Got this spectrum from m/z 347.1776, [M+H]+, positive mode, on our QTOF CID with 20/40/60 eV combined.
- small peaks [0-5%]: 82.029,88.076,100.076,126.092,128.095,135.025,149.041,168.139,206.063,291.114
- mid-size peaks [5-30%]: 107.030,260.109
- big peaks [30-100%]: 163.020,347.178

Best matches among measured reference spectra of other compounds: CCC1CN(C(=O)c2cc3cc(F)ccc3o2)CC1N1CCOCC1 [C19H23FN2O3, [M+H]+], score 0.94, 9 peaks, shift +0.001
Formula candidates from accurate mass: C17H28FO4P (-1.7 ppm), C19H23FN2O3 (+3.0 ppm), C16H28Cl2N4 (+3.5 ppm), C14H29F3N2S2 (-6.1 ppm), C18H31ClO2S (-8.7 ppm); 56 CHNOPSFCl formulas within 10 ppm
Molecular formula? C19H23FN2O3
What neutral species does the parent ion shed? C4H9NO (morpholine) to 260.109
What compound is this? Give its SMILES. CCC1CN(C(=O)c2cc3cccc(F)c3o2)CC1N1CCOCC1
Library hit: 4-[4-ethyl-1-(7-fluoro-1-benzofuran-2-carbonyl)pyrrolidin-3-yl]morpholine
